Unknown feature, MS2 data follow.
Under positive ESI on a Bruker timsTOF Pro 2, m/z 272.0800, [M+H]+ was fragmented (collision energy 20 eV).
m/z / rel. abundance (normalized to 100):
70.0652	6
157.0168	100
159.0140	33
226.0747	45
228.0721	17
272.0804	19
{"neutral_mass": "271.0724", "precursor_ion": "C11H15ClN3O3+", "fragments": "226.0747 C10H13ClN3O+; 157.0168 C6H6ClN2O+; 70.0652 C4H8N+", "neutral_losses": "CH2O2 (formic acid (or H2O + CO)) to 226.0747", "diagnostic_ions": "70.0652 = pyrrolinium (proline/pyrrolidine immonium)", "formula": "C11H14ClN3O3", "rdbe": "6", "groups": "carboxylic acid; amide; pyrrolidine; pyrazole; aryl chloride", "smiles": "Cc1c(Cl)c(C(=O)N2CCCC2C(=O)O)nn1C", "name": "(2S)-1-(4-chloro-1,5-dimethyl-1H-pyrazole-3-carbonyl)pyrrolidine-2-carboxylic acid"}
